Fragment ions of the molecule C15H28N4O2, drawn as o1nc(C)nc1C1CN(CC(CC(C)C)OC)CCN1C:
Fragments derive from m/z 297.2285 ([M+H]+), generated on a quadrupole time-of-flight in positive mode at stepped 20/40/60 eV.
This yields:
83.062|4 C4H7N2+
97.077|14 C5H9N2+
98.085|33 C5H10N2+
124.101|5 C7H12N2+
181.171|8 C11H21N2+
213.197|100 C12H25N2O+
297.229|10 C15H29N4O2+
CCS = 170.7
